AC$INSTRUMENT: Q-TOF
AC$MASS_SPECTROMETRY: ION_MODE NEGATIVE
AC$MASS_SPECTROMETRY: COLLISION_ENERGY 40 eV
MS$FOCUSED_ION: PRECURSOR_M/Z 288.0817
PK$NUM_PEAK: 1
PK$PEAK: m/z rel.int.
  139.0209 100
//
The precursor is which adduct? [M-H]-. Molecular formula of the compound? C14H15N3O2S. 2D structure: C(=O)(OC)c1ccc(CSc2nnc(C3CC3)[nH]2)cc1.
